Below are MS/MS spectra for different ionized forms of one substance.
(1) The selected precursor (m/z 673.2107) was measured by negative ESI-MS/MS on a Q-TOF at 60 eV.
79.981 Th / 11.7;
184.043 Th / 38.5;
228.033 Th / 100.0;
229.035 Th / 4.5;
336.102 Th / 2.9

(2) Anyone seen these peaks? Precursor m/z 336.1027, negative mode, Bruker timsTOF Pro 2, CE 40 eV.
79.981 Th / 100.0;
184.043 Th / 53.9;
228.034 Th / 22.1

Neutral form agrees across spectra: 337.1090 from 673.2107 as [2M-H]-, 337.1100 from 336.1027 as [M-H]-.
- Which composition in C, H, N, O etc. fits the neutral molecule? C15H19N3O4S
- Major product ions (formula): from the [2M-H]- precursor, 228.033 C9H10NO4S-, 184.043 C8H10NO2S-, 79.981 H2NO2S-
- Which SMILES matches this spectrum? CCc1cc(CNS(=O)(=O)c2cc(C(=O)O)cc(C)c2C)[nH]n1
- Compound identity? 3-{[(3-ethyl-1H-pyrazol-5-yl)methyl]sulfamoyl}-4,5-dimethylbenzoic acid
